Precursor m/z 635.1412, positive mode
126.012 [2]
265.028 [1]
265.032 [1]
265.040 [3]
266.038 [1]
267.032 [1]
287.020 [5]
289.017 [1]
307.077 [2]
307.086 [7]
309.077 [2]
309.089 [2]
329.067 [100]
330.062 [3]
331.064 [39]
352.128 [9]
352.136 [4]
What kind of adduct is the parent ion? [2M+Na]+. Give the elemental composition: C15H15ClN2O3. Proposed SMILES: CC(C)OC(=O)c1ccn(Cc2ccc(Cl)cn2)c(=O)c1. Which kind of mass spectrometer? Bruker timsTOF Pro 2. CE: 20/40/60 eV combined. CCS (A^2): 255.0.
